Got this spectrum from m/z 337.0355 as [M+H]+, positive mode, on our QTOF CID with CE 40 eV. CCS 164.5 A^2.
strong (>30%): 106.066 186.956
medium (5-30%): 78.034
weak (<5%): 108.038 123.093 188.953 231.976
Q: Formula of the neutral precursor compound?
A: C15H14BrFN2O
Q: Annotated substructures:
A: amide, benzene ring, pyridine, aryl fluoride, aryl bromide
Q: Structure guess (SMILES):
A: CC(NC(=O)Cc1ccc(F)cc1Br)c1ccccn1
Q: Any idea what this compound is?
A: 2-(2-bromo-4-fluorophenyl)-N-[1-(pyridin-2-yl)ethyl]acetamide
